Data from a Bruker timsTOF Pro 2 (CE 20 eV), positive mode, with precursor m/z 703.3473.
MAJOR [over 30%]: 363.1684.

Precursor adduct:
[2M+Na]+
Empirical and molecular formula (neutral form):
C20H24N2O3
Formula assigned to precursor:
C40H48N4NaO6+
Which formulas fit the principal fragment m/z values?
363.1684 C20H24N2NaO3+
